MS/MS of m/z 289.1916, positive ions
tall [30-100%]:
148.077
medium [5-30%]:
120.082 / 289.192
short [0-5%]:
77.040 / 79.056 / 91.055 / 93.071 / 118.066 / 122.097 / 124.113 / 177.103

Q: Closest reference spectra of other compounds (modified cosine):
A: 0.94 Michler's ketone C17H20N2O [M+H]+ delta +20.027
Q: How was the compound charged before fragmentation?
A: [M+H]+
Q: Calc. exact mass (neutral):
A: 288.1838
Q: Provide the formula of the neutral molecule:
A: C17H24N2O2
Q: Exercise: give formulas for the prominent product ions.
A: 148.077 C9H10NO+, 120.082 C8H10N+, 91.055 C7H7+
Q: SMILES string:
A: O=C(NCC12CCCC1OCC2)c1cc2c([nH]1)CCCC2
Q: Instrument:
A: Bruker timsTOF Pro 2
Q: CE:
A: 20/40/60 eV combined
Q: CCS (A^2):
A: 172.4
